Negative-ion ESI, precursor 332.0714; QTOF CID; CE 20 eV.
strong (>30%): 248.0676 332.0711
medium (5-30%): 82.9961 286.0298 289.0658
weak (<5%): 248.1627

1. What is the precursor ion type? [M-H]-
2. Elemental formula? C15H15N3O4S
3. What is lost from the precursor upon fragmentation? C2H6O (ethanol) to 286.0298
4. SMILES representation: c12[nH]c(=O)[nH]c(=O)c1C(c1cccs1)C(C(=O)OCC)=C(C)N2
